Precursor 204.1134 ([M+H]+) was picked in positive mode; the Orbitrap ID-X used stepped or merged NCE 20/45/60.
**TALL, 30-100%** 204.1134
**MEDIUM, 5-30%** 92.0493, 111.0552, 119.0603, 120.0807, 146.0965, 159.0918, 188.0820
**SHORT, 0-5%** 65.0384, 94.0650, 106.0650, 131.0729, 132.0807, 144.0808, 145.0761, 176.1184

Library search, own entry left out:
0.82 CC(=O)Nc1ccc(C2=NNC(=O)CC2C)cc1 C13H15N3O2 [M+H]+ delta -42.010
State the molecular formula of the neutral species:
C11H13N3O
Precursor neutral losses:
CH3NO (formamide (or NH3 + CO)) to 159.0918
What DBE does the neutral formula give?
7
What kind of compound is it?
Aniline and substituted anilines
Groups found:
lactam, aniline nitrogen, benzene ring
Translate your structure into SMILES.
CC1CC(=O)NN=C1c1ccc(N)cc1
